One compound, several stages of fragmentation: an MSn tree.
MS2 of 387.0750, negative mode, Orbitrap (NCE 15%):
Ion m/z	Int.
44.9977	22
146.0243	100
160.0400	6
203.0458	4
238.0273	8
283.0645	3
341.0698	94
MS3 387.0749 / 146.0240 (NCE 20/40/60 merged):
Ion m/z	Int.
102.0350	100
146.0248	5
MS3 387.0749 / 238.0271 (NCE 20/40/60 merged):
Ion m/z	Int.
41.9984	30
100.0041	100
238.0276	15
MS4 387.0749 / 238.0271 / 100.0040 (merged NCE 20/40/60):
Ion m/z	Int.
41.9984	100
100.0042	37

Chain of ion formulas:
C19H16ClN2O5-, minus C11H12ClNO3 gives C8H4NO2-
C19H16ClN2O5-, minus C8H7NO2 gives C11H9ClNO3-, minus C8H7Cl gives C3H2NO3-
Ionization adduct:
[M+HCOO]-
Molecular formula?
C18H15ClN2O3
Structure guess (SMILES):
c1(C(=O)OCC(=O)NCCc2ccc(Cl)cc2)ccc(C#N)cc1
